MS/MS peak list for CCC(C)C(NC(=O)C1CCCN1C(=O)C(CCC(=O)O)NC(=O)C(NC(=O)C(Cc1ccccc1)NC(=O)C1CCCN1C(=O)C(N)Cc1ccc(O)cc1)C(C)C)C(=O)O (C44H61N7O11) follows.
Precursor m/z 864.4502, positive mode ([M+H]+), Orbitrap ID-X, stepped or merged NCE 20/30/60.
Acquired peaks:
Small peaks (0-5%): 98.060 / 219.150 [C13H19N2O+] / 247.145. Mid-size peaks (5-30%): 91.054 [C7H7+] / 120.081 [C8H10N+] / 132.102 [C6H14NO2+] / 136.076 [C8H10NO+] / 217.134 [C13H17N2O+] / 229.155 [C11H21N2O3+] / 233.129 [C13H17N2O2+] / 245.129 [C14H17N2O2+] / 261.124 [C14H17N2O3+] / 344.198. Big peaks (30-100%): 70.065 [C4H8N+].
